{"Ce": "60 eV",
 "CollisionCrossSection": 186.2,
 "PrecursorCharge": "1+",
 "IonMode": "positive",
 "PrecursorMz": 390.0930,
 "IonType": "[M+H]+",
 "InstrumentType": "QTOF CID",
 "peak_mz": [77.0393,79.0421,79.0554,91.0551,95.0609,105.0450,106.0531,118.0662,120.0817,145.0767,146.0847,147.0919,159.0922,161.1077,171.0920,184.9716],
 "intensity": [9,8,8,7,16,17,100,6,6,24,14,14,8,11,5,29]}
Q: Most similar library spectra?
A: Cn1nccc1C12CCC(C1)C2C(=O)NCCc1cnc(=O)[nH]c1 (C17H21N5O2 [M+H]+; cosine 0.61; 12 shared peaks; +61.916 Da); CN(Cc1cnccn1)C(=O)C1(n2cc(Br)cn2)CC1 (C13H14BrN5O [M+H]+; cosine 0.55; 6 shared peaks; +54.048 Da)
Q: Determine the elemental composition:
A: C17H20BrN5O
Q: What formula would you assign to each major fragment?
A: 184.9716 C6H6BrN2+, 145.0767 C9H9N2+, 106.0531 C6H6N2+
Q: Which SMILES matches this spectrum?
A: Cn1nccc1C12CCC(C1)C2C(=O)NCc1cc(Br)cnc1N
